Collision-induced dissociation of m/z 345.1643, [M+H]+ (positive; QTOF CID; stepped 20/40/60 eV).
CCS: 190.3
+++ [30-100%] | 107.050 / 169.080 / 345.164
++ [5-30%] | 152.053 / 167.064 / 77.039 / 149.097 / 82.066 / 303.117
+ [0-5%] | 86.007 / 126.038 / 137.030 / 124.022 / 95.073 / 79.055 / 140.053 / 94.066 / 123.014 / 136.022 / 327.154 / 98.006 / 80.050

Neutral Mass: 344.1558
Fragments: 169.080 C8H13N2S+, 167.064 C8H11N2S+, 152.053 C8H10NS+, 107.050 C7H7O+, 77.039 C6H5+
Formula: C19H24N2O2S
Name: 2-[4-(propan-2-yloxy)phenyl]-1-[4-(1,3-thiazol-2-yl)piperidin-1-yl]ethan-1-one
Smiles: O=C(Cc1ccc(OC(C)C)cc1)N1CCC(c2nccs2)CC1
